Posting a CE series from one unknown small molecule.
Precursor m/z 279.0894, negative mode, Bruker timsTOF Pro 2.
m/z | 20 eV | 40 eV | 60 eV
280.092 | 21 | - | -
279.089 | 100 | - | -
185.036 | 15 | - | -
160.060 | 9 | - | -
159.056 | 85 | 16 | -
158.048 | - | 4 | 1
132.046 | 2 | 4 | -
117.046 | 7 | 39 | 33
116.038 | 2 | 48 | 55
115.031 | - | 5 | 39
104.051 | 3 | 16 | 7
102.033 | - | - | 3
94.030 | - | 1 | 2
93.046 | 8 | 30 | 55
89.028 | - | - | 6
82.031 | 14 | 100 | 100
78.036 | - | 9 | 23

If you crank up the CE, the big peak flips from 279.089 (C15H11N4O2-) to 82.031 (C4H4NO-).
Adduct	[M-H]-
Fragments	185.036 C10H5N2O2-, 159.056 C9H7N2O-, 117.046 C7H5N2-, 116.038 C7H4N2-, 115.031 C7H3N2-, 93.046 C5H5N2-, 82.031 C4H4NO-, 78.036 C5H4N-
Formula	C15H12N4O2
Smiles	Cc1onc(-c2ccncc2)c1C(=O)Nc1ccncc1
